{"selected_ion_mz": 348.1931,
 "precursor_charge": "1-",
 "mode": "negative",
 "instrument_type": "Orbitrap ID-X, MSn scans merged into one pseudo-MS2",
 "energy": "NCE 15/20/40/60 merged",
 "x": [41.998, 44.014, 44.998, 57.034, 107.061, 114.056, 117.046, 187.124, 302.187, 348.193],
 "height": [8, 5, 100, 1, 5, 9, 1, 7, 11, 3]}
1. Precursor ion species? [M+HCOO]-
2. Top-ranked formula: C17H25N3O2
3. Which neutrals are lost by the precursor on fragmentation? CH2O2 (formic acid from the adduct) to 302.187
4. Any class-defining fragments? 41.998 = cyanate
5. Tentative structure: CC(O)CCNC(=O)Nc1ccccc1N1CC2CCC1C2
